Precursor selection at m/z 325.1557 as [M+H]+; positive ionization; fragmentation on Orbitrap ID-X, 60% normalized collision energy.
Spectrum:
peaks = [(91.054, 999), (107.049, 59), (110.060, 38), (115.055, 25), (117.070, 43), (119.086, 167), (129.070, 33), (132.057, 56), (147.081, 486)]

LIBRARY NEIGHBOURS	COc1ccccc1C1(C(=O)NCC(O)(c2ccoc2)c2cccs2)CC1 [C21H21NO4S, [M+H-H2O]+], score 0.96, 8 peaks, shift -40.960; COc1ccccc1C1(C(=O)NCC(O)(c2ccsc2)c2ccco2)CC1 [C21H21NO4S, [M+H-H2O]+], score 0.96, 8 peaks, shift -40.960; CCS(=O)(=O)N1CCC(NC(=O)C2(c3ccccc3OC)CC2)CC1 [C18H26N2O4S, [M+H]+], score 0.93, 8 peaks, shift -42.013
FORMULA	C19H20N2O3
FRAGMENTS	147.081 C10H11O+; 119.086 C9H11+; 91.054 C7H7+
SMILES	c1ccc(OC)c(C2(C(=O)N3CC(Oc4ccncc4)C3)CC2)c1
NAME	4-({1-[1-(2-methoxyphenyl)cyclopropanecarbonyl]azetidin-3-yl}oxy)pyridine
